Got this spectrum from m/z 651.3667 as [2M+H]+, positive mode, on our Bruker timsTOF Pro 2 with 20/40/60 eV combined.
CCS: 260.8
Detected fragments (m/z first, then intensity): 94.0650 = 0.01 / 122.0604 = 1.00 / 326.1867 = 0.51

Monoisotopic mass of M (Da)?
325.1790
Neutral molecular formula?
C19H23N3O2
Key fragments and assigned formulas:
326.1867 C19H24N3O2+; 122.0604 C7H8NO+
Annotation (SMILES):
CCc1[nH]ccc1C(=O)NCC1CC(=O)N(C)C1c1ccccc1
Exam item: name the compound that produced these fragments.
2-ethyl-N-{[(2R,3S)-1-methyl-5-oxo-2-phenylpyrrolidin-3-yl]methyl}-1H-pyrrole-3-carboxamide
